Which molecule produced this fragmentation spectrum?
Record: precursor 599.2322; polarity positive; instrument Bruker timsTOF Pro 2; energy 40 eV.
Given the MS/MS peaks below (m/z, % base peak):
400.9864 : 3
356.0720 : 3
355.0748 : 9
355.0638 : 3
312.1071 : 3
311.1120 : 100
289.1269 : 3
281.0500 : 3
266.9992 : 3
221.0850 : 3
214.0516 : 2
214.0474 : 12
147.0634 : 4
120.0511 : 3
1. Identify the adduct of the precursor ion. [2M+Na]+
2. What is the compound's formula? C14H16N4O3
3. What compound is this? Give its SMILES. CCC(=O)Nc1ccc(O)c(C(=O)Nc2ccn(C)n2)c1
